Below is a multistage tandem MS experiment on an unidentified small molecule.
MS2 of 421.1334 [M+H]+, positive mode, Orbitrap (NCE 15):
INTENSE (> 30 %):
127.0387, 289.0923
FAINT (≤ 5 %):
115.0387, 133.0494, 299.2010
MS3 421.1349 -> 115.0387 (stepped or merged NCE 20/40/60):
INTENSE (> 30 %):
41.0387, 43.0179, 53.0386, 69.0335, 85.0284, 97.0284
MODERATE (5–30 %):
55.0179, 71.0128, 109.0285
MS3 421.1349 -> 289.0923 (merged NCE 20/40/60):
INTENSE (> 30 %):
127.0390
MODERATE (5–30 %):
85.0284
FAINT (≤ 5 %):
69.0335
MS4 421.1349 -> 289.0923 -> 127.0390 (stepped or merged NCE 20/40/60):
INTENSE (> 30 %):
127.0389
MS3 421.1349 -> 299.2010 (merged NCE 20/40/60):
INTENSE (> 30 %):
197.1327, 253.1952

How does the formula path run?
C17H25O12+ -(C12H18O9)-> C5H7O3+
C17H25O12+ -(C5H8O4)-> C12H17O8+ -(C6H10O5)-> C6H7O3+
1. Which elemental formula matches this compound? C17H24O12
2. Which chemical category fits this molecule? Carbohydrates and carbohydrate conjugates
3. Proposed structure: Cc1occc(=O)c1OC1OC(COC2OCC(O)(CO)C2O)C(O)C(O)C1O
